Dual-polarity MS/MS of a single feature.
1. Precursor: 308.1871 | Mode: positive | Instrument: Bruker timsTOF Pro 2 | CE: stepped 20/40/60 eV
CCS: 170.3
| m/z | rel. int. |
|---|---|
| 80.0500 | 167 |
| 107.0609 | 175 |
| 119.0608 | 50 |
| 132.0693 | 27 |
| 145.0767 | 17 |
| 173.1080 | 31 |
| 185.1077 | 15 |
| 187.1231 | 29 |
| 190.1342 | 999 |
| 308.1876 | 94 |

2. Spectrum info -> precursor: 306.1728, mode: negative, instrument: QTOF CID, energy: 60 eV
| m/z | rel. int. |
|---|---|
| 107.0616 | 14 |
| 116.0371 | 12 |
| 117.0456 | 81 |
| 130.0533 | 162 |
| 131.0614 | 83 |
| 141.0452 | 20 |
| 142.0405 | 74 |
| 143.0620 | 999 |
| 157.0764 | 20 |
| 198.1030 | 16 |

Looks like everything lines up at 307.1798 from 308.1871 as [M+H]+; 307.1801 from 306.1728 as [M-H]- neutral.
Elemental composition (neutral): C18H21N5
Peak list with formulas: from the [M+H]+ precursor, 190.1342 C11H16N3+, 173.1080 C11H13N2+, 119.0608 C7H7N2+, 107.0609 C6H7N2+, 80.0500 C5H6N+
Compound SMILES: Nc1cc(CN2CCCCC2c2nc3ccccc3[nH]2)ccn1
Exam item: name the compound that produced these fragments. 4-{[2-(1H-1,3-benzodiazol-2-yl)piperidin-1-yl]methyl}pyridin-2-amine
